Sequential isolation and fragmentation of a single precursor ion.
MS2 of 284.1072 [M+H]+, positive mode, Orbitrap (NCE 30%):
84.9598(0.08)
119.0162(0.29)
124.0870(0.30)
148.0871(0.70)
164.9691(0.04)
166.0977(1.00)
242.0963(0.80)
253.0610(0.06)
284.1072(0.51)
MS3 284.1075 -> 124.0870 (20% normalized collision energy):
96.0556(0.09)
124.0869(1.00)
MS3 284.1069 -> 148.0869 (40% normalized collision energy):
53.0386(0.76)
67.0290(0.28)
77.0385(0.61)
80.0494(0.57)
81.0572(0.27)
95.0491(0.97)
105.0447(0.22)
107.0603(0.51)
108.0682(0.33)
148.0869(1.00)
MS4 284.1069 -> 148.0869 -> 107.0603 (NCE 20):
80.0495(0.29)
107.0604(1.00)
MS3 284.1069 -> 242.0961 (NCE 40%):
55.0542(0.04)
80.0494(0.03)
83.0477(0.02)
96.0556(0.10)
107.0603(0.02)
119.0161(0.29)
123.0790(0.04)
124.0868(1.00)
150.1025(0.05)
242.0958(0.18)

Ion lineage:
C12H18N3O3S+ -(C6H8O3S)-> C6H10N3+
C12H18N3O3S+ -(C4H8O3S)-> C8H10N3+ -(C2H3N)-> C6H7N2+
C12H18N3O3S+ -(C2H2O)-> C10H16N3O2S+
Which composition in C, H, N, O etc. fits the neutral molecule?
C12H17N3O3S
Which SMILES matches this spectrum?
CC(=O)Nc1cc(C2CC2)nn1C1CCS(=O)(=O)C1
